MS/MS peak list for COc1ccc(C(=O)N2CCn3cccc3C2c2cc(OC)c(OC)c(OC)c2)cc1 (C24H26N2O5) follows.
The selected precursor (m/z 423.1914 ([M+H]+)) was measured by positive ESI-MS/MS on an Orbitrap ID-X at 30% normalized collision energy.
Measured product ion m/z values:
30-100%: 135.0441
5-30%: 178.0863 246.1125
0-5%: 228.1021 272.1282
